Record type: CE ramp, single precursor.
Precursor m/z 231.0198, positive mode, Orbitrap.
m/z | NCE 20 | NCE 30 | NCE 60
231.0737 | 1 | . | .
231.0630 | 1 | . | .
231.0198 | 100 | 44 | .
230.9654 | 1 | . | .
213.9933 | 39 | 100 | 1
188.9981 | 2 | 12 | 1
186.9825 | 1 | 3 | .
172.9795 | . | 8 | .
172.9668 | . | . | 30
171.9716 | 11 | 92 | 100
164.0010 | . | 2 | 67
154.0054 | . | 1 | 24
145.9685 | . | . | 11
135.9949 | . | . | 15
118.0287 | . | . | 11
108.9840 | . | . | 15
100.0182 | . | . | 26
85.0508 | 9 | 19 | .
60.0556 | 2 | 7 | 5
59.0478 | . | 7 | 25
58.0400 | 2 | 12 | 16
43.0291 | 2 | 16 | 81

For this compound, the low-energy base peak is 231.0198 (C8H9Cl2N4+) and the high-energy base peak is 171.9716 (C7H4Cl2N+).
Q: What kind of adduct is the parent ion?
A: [M+H]+
Q: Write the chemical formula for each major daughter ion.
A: 213.9933 C8H6Cl2N3+, 171.9716 C7H4Cl2N+, 145.9685 C6H4Cl2+, 135.9949 C7H3ClN+, 108.9840 C6H2Cl+, 100.0182 C7H2N+, 85.0508 C2H5N4+, 59.0478 CH5N3+
Q: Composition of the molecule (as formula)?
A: C8H8Cl2N4
Q: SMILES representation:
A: c1(Cl)cccc(Cl)c1C=NN=C(N)N
Q: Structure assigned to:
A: guanabenz
